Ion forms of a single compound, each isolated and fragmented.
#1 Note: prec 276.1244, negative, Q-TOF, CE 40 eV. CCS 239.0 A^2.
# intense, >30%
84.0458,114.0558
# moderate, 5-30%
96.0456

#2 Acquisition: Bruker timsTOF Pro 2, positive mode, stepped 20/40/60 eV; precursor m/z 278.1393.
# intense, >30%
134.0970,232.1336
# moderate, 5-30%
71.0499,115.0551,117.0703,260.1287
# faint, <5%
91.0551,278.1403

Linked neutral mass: 277.1317 from 276.1244 as [M-H]-; 277.1320 from 278.1393 as [M+H]+
{"formula": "C15H19NO4", "fragments": "from the [M+H]+ precursor, 232.1336 C14H18NO2+, 134.0970 C9H12N+, 117.0703 C9H9+, 115.0551 C9H7+, 71.0499 C4H7O+", "smiles": "CC(CNC(=O)C1CCCO1)(C(=O)O)c1ccccc1"}
